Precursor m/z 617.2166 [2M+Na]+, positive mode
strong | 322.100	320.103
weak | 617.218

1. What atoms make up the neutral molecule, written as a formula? C15H20ClNO3
2. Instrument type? Bruker timsTOF Pro 2
3. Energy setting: 20 eV
4. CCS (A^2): 239.6
